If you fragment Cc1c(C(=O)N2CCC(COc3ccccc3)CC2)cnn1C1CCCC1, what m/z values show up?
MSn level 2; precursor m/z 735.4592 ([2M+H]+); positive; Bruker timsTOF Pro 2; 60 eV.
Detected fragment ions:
HIGH, >30%	177.1031 368.2343
MID, 5-30%	109.0405 192.1393 300.1713
LOW, <5%	218.1181
CCS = 285.9
